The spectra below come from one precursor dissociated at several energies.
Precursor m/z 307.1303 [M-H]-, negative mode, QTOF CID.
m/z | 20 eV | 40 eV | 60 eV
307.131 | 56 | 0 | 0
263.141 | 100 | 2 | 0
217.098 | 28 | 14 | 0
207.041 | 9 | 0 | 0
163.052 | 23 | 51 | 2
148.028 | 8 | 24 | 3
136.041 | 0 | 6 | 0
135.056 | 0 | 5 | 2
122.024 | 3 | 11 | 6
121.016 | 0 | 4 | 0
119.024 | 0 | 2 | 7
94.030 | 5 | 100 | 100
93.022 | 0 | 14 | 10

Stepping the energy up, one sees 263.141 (C14H19N2O3-) lose its lead to 94.030 (C5H4NO-).
For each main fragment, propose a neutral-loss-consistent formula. 263.141 C14H19N2O3-; 217.098 C12H13N2O2-; 163.052 C8H7N2O2-; 148.028 C7H4N2O2-; 122.024 C6H4NO2-; 94.030 C5H4NO-; 93.022 C5H3NO-
What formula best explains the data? C15H20N2O5
Translate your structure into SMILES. CCOC1CC(NC(=O)c2cc[nH]c(=O)c2)(C(=O)O)C1(C)C
